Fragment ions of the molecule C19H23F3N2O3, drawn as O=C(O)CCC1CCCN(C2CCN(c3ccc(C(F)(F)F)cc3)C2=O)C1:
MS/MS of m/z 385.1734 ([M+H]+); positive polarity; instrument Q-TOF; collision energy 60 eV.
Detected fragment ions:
77.039 (36), 79.055 (70), 81.071 (87, C6H9+), 82.066 (39, C5H8N+), 94.066 (88, C6H8N+), 95.086 (91, C7H11+), 96.081 (236, C6H10N+), 108.081 (34, C7H10N+), 122.097 (47, C8H12N+), 124.113 (61, C8H14N+), 127.036 (63), 136.113 (119), 145.026 (83, C7H4F3+), 172.038 (126, C8H5F3N+), 174.053 (999, C8H7F3N+), 184.134 (240, C10H18NO2+), 196.134 (69, C11H18NO2+), 200.069 (48, C10H9F3N+), 228.064 (89, C11H9F3NO+), 323.137 (206, C17H18F3N2O+)
